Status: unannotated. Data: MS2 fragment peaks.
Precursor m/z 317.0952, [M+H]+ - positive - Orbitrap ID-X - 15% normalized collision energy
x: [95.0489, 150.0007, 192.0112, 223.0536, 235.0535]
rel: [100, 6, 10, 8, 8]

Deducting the [M+H]+ adduct from the precursor gives 317.0952 - 1.0073 = 316.0879 Da.
Taking C16H16N2O3S from the 34 candidates at 5 ppm (-0.8 ppm error, RDBE 10).
Consistent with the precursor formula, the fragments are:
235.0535 C11H11N2O2S+, loss of C5H6O
223.0536 C10H11N2O2S+, loss of C6H6O
192.0112 C9H6NO2S+, loss of C7H11NO
150.0007 C7H4NOS+, loss of C9H13NO2
95.0489 C6H7O+, loss of C10H10N2O2S
Output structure Cc1ccc(CN(C)C(=O)c2c(-c3cccs3)noc2C)o1, formula C16H16N2O3S.
